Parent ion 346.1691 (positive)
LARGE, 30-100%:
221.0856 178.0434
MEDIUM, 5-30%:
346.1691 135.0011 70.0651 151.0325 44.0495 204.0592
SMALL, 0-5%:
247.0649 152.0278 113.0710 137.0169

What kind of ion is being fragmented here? [M+H]+. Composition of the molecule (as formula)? C17H23N5OS. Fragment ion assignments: 221.0856 C10H13N4S+, 178.0434 C8H8N3S+, 135.0011 C6H3N2S+, 70.0651 C4H8N+, 44.0495 C2H6N+. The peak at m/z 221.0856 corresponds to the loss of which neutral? C7H11NO. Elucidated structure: O=C(NC1CCCCC1)N1CCN(c2ncnc3sccc23)CC1. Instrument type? Orbitrap ID-X, MSn scans merged into one pseudo-MS2. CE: merged NCE 20/30/40/60.
